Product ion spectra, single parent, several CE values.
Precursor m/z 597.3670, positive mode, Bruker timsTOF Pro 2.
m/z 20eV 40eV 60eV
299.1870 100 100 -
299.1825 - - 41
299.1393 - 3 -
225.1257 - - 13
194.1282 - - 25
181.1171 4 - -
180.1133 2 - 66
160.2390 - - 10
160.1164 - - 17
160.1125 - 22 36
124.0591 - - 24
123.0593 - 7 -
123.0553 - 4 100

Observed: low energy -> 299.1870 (C17H23N4O+) base peak; high energy -> 123.0553 (C6H7N2O+) base peak.
Adduct	[2M+H]+
Formula	C17H22N4O
Smiles	CCn1cc(C(=O)N2Cc3ccccc3N(C)CC2C)cn1
